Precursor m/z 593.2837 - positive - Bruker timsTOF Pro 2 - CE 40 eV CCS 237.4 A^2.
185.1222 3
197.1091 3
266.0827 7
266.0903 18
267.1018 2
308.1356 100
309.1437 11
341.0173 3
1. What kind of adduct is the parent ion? [2M+Na]+
2. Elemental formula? C16H19N3O2
3. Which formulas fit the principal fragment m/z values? 266.0903 C13H13N3NaO2+
4. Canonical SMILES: c1ccn(C2CC2)c1C(=O)Nc1cccnc1OC(C)C
